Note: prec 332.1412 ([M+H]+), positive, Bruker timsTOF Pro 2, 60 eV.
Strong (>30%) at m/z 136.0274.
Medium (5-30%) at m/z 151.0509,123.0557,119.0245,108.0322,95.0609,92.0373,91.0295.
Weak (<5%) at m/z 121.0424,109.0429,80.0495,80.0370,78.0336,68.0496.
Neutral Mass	331.1332
Precursor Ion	C17H19FN3O3+
Fragments	123.0557 C6H7N2O+, 119.0245 C6H3N2O+, 95.0609 C5H7N2+, 92.0373 C5H4N2+, 91.0295 C5H3N2+
Diagnostic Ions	109.0429 = fluorobenzyl
Formula	C17H18FN3O3
Rdbe	10
Groups	methoxy, urea, benzene ring, pyridine, morpholine, aryl fluoride
Smiles	COc1ncccc1NC(=O)N1CCOC(c2ccc(F)cc2)C1
